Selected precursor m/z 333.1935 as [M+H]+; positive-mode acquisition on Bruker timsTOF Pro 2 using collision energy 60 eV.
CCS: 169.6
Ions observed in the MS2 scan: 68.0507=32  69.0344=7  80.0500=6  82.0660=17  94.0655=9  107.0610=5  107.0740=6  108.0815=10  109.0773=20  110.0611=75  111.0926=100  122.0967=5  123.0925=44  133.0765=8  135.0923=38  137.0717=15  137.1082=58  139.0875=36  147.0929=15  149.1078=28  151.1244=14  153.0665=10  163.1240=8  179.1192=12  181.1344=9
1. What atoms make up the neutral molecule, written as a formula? C17H24N4O3
2. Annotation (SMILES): Cc1noc(C)c1CNC(=O)C1CCOC1c1c(C)nn(C)c1C
3. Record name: (2S,3S)-N-[(3,5-dimethyl-1,2-oxazol-4-yl)methyl]-2-(1,3,5-trimethyl-1H-pyrazol-4-yl)oxolane-3-carboxamide
